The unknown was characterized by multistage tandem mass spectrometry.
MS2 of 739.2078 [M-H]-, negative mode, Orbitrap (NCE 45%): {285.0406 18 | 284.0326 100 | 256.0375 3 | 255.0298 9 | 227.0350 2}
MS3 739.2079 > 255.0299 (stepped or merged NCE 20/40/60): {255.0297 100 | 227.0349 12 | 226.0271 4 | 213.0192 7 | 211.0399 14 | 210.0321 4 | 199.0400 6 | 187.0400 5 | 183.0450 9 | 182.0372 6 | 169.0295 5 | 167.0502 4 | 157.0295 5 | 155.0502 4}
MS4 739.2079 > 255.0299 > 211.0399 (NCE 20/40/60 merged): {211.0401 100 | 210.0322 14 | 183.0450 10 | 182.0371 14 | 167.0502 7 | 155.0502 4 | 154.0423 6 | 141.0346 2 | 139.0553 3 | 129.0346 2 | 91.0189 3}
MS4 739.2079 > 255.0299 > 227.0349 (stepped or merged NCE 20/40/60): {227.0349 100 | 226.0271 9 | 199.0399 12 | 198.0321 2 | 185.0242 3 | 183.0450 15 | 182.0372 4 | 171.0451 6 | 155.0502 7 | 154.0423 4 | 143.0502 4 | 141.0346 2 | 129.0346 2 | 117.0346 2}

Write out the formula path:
C33H39O19- -(C19H32O14)-> C14H7O5- -(CO2)-> C13H7O3-
C33H39O19- -(C19H32O14)-> C14H7O5- -(CO)-> C13H7O4-
Formula	C33H40O19
Class	Phenylpropanoids and polyketides > Flavonoids > Flavonoid glycosides
Np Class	Shikimates and Phenylpropanoids; Flavonoids; Flavonols
Smiles	CC1OC(OCC2OC(Oc3c(-c4ccc(O)cc4)oc4cc(O)cc(O)c4c3=O)C(OC3OC(C)C(O)C(O)C3O)C(O)C2O)C(O)C(O)C1O
Name	Clitorin
Reported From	Lysimachia nummularia, Lysimachia fortunei and 12 more
